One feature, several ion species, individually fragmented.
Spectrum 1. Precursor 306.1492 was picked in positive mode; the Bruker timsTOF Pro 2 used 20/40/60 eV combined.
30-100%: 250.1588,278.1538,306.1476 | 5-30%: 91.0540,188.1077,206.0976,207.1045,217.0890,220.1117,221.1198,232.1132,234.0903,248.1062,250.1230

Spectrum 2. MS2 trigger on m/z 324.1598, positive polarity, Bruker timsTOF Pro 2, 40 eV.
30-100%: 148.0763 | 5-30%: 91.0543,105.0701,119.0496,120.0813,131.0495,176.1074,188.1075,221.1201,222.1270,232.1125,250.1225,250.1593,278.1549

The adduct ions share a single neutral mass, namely 323.1525 from 306.1492 as [M+H-H2O]+, 323.1525 from 324.1598 as [M+H]+.
{"formula": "C20H21NO3", "fragments": "from the [M+H]+ precursor, 250.1593 C18H20N+; 221.1201 C16H15N+; 148.0763 C9H10NO+; 120.0813 C8H10N+; 105.0701 C8H9+", "smiles": "CCN(C(=O)C1Cc2ccccc2C(=O)O1)c1cc(C)ccc1C"}
